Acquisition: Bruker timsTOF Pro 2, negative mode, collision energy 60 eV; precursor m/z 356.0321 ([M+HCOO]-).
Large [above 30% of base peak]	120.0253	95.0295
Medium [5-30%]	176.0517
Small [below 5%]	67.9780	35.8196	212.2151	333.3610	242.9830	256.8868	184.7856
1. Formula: C12H10ClF4NO2
2. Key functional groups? amide, alcohol, benzene ring, pyrrolidine, trifluoromethyl, aryl fluoride, aryl chloride
3. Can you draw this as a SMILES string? O=C(c1ccc(F)cc1Cl)N1CCC(O)(C(F)(F)F)C1
